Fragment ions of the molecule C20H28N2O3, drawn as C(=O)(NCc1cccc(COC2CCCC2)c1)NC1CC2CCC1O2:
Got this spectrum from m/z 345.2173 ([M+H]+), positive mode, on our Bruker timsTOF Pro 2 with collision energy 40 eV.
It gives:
Large [over 30%]: 146.0605 [C9H8NO+], 114.0920 [C6H12NO+], 120.0814 [C8H10N+], 96.0816 [C6H10N+] | Medium [5 to 30%]: 79.0551 [C6H7+], 97.0656 [C6H9O+], 105.0706 [C8H9+], 77.0394 [C6H5+]
